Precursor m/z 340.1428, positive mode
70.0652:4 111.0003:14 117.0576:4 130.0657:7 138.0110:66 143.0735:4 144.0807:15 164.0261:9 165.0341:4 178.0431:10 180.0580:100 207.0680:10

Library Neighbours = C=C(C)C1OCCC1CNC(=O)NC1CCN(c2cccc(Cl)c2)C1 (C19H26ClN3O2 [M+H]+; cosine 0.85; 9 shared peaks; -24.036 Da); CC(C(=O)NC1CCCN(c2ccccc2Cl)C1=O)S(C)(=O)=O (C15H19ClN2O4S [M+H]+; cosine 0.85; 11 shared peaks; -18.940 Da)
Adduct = [M+H]+
Neutral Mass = 339.1350
Formula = C16H22ClN3O3
Groups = lactam, alcohol, urea, benzene ring, aryl chloride
Smiles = C1(NC(=O)NC(CC)CO)CCCN(c2ccccc2Cl)C1=O
Instrument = Bruker timsTOF Pro 2
Collision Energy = 60 eV
Ccs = 244.9
